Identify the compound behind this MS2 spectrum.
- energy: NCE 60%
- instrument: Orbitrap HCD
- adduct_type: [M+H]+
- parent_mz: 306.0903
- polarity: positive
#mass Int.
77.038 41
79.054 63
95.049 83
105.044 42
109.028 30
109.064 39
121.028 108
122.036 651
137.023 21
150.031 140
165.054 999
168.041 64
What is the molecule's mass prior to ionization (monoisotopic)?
305.0834
Give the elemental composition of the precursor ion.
C14H16N3O3S+
Peak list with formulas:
165.054 C9H9O3+; 121.028 C7H5O2+; 95.049 C6H7O+; 79.054 C6H7+; 77.038 C6H5+
What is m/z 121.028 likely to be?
C7H5O2+
If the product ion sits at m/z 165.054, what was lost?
C5H7N3S
Class-specific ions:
77.038 = phenyl
Give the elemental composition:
C14H15N3O3S
RDBE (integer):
9
Functional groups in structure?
amide, methoxy, benzene ring
Report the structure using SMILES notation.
COc1cccc(C(=O)Nc2nnc(C3CC3)s2)c1OC
